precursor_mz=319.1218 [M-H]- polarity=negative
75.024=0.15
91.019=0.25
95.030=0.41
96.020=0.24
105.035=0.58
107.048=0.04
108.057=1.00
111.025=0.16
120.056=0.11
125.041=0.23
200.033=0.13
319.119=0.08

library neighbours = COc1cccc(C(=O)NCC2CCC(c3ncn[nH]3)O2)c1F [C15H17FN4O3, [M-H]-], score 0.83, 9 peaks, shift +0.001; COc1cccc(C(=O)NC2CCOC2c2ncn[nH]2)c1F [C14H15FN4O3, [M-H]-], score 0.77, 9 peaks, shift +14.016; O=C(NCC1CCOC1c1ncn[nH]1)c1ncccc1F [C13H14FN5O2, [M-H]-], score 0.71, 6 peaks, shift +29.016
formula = C15H17FN4O3
fragments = 125.041 C7H6FO-; 111.025 C6H4FO-; 108.057 C5H6N3-; 105.035 C7H5O-; 96.020 C3H2N3O-; 95.030 C6H4F-; 91.019 C6H3O-; 75.024 C6H3-
smiles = COc1cccc(C(=O)NCC2CCOC2c2ncn[nH]2)c1F
instrument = Bruker timsTOF Pro 2
collision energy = 40 eV
ccs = 173.1
